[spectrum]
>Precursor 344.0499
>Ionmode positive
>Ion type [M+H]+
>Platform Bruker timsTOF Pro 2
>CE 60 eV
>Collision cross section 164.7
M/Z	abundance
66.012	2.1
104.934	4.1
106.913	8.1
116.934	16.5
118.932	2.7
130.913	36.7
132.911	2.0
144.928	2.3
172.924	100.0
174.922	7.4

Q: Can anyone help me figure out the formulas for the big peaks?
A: 172.924 C5H2BrO2+, 116.934 C3H2Br+
Q: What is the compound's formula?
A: C14H18BrNO4
Q: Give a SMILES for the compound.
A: O=C(c1ccoc1Br)N1CCOC(COCC2CC2)C1
